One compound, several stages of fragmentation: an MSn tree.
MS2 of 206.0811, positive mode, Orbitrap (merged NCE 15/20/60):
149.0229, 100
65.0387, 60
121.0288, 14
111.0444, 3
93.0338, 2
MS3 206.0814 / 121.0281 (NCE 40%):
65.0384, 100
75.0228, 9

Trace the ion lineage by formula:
C11H12NO3+, minus C4H7NO gives C7H5O2+
What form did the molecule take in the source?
[M+H]+
Which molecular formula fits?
C11H11NO3
Structure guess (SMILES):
O=C(O)c1cccc(C(=O)NC2CC2)c1
Can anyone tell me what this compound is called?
3-(cyclopropylcarbamoyl)benzoic acid
